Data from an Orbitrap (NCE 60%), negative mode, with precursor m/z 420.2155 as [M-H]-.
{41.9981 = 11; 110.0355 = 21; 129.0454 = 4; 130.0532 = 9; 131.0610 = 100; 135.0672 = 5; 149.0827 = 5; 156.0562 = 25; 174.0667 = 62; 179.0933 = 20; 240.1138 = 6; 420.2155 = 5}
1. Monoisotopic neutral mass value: 421.2226
2. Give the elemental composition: C22H27N7O2
3. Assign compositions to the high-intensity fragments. 240.1138 C14H14N3O-, 179.0933 C8H11N4O-, 174.0667 C9H8N3O-, 156.0562 C9H6N3-, 149.0827 C7H9N4-, 131.0610 C8H7N2-, 130.0532 C8H6N2-, 41.9981 CNO-
4. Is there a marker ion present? 41.9981 = cyanate
5. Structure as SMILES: C(=O)(NC1CCCN(c2cc(N3CCOCC3)ncn2)C1)c1cccc2[nH]c(C)nc12
